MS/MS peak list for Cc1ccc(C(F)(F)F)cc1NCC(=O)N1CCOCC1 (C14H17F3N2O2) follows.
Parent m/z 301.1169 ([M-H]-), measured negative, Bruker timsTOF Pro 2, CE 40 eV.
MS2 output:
159.045; 9 / 168.063; 100 (C9H8F2N-) / 184.040; 30 / 184.044; 8
188.069; 41 (C9H9F3N-) / 190.017; 2 / 199.029; 7 / 232.058; 19
CCS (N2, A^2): 164.1
